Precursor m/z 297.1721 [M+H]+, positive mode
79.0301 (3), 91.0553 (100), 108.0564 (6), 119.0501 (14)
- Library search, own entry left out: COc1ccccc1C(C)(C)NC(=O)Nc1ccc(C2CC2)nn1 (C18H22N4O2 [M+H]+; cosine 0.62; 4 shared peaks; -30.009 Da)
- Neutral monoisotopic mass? 296.1637
- Candidate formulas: C14H29FOS2 (+1.5 ppm), C17H20N4O (+3.8 ppm), C12H20F4N4 (+8.2 ppm), C14H26F2O2S (+9.0 ppm); 20 CHNOPSFCl formulas within 10 ppm
- Formula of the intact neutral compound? C17H20N4O
- Which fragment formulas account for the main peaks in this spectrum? 119.0501 C8H7O+; 108.0564 C5H6N3+; 91.0553 C7H7+
- Structure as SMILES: Cc1ccccc1C(=O)NC1CCN(c2cnccn2)CC1
- Instrument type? Bruker timsTOF Pro 2
- Which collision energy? 60 eV
- CCS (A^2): 170.5
